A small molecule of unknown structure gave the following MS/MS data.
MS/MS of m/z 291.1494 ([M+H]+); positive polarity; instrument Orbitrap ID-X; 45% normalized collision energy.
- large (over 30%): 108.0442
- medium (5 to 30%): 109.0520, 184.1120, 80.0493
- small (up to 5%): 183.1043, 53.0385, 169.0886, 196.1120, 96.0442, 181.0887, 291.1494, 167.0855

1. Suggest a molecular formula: C19H18N2O
2. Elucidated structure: Cc1ccc(-c2ccccc2)cc1NCc1ccc(=O)[nH]c1
